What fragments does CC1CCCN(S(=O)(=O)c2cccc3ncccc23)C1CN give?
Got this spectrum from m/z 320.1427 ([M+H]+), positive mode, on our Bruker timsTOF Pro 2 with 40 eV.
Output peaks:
Product m/z	rel_int (%)	label
128.0503	100	C9H6N+
291.1175	11	C15H19N2O2S+
98.0968	9	C6H12N+
209.0386	5	C9H9N2O2S+
192.0121	5	C9H6NO2S+
130.0652	4	C9H8N+
110.0970	3	C7H12N+
112.1123	3	C7H14N+
96.0815	2	C6H10N+
CCS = 174.5
